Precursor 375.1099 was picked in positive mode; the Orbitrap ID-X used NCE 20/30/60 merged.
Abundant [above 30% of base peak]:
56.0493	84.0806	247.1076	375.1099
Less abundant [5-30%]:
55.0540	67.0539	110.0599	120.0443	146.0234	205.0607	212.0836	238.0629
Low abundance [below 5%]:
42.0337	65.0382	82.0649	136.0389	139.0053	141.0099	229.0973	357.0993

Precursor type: [M+H]+
Ion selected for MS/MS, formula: C19H20ClN2O4+
Key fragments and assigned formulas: 247.1076 C13H15N2O3+, 238.0629 C12H13ClNO2+, 212.0836 C11H15ClNO+, 110.0599 C6H8NO+, 84.0806 C5H10N+, 67.0539 C5H7+, 56.0493 C3H6N+, 55.0540 C4H7+
What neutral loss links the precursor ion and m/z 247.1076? C6H5ClO
Q: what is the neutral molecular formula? C19H19ClN2O4
Double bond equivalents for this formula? 11
Predicted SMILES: O=C(O)c1cccc(NC(=O)N2CCC(Oc3ccccc3Cl)CC2)c1
